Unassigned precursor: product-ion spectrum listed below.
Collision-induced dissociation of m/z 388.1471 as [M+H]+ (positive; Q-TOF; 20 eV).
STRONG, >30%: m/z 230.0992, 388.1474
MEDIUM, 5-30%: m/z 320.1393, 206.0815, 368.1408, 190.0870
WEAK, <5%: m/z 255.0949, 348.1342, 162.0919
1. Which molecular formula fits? C20H19F2N3O3
2. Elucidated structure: N#Cc1cccc(CNC(=O)N2CCOC(c3cccc(OC(F)F)c3)C2)c1
